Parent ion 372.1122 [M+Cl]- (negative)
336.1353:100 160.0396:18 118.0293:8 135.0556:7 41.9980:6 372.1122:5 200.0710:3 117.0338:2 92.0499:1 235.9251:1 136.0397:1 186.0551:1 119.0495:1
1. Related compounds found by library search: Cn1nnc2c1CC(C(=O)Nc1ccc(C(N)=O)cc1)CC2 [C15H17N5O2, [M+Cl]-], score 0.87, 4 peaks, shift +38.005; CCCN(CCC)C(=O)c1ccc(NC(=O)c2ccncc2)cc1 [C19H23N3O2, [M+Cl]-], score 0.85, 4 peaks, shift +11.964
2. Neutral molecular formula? C19H19N3O3
3. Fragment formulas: 336.1353 C19H18N3O3-, 160.0396 C9H6NO2-, 118.0293 C7H4NO-, 41.9980 CNO-
4. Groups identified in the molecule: amide, benzene ring, pyridine
5. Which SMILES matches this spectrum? Cc1ccc(C(=O)NCCCNc2cc(=O)oc3ccccc23)cn1
6. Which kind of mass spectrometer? Orbitrap ID-X
7. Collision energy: stepped or merged NCE 15/20/30/60
